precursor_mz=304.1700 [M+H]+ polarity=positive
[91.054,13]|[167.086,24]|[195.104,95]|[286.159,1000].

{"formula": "C21H21NO", "fragments": "286.159 C21H20N+, 195.104 C14H13N+", "groups": "alcohol; primary amine; benzene ring", "smiles": "NC(Cc1ccccc1)C(O)(c1ccccc1)c1ccccc1", "instrument": "Orbitrap ID-X", "collision_energy": "15% (normalized)"}
